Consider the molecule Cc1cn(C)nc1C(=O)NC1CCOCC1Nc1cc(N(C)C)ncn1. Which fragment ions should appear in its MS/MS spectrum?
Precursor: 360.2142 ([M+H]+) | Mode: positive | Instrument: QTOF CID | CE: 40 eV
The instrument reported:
360.214 = 12 "C17H26N7O2+"
342.204 = 29 "C17H24N7O+"
264.146 = 2 "C12H18N5O2+"
243.136 = 3 "C12H15N6+"
221.140 = 100 "C11H17N4O+"
203.129 = 10 "C11H15N4+"
193.109 = 14 "C9H13N4O+"
191.130 = 30 "C10H15N4+"
190.122 = 3
189.114 = 3 "C10H13N4+"
177.110 = 2
176.106 = 3
175.099 = 2 "C9H11N4+"
165.114 = 8 "C8H13N4+"
163.099 = 4 "C8H11N4+"
151.099 = 19 "C7H11N4+"
139.099 = 27 "C6H11N4+"
123.056 = 84 "C6H7N2O+"
95.061 = 4 "C5H7N2+"
83.049 = 18 "C5H7O+"
